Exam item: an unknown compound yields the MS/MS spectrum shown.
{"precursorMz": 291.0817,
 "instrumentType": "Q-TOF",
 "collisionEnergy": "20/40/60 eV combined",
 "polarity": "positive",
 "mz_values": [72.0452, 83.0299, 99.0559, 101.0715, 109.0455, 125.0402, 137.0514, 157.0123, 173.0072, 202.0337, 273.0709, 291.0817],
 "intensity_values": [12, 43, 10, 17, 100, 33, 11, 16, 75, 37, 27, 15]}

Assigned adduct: [M+H]+. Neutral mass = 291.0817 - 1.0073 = 290.0744 Da.
Entry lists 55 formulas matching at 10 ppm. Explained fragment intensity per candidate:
C9H9F3N6O2 +1.8 ppm, 100%
C11H15FN2O4S +2.6 ppm, 100%
C9H12F2N6OS -5.9 ppm, 100%
Both C11H15FN2O4S and C9H9F3N6O2 annotate the same product ions, yet the formula is C11H15FN2O4S (+2.6 ppm, RDBE 5).
Interpretation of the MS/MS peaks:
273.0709 C11H14FN2O3S+, loss of water (H2O)
202.0337 C8H9FNO2S+, loss of C3H7NO2
173.0072 C7H6FO2S+, loss of C4H10N2O2
109.0455 C7H6F+, loss of C4H10N2O4S; fluorobenzyl
101.0715 C4H9N2O+, loss of C7H7FO3S
Final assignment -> 2-(2-fluoro-4-methylbenzenesulfonamido)-N-(2-hydroxyethyl)acetamide, C11H15FN2O4S, Cc1ccc(S(=O)(=O)NCC(=O)NCCO)c(F)c1
